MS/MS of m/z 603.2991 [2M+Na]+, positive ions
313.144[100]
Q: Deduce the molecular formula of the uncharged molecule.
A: C15H19FN4O
Q: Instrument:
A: Bruker timsTOF Pro 2
Q: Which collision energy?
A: 20 eV
Q: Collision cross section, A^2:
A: 239.7
